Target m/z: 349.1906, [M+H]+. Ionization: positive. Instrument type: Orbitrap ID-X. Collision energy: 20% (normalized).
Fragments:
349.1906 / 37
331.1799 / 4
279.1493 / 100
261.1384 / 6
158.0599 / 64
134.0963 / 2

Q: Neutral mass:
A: 348.1838
Q: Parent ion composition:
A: C22H25N2O2+
Q: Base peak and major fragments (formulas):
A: 279.1493 C18H19N2O+, 261.1384 C18H17N2+, 158.0599 C10H8NO+
Q: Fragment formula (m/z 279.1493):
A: C18H19N2O+
Q: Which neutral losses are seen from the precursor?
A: C4H8O2 (C4H8O2) to 261.1384
Q: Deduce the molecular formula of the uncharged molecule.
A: C22H24N2O2
Q: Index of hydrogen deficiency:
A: 12
Q: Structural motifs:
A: amide; benzene ring; pyridine
Q: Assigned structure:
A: c12ccccc1[nH]c(=O)c(CN(C(=O)CCC)c1ccc(C)c(C)c1)c2
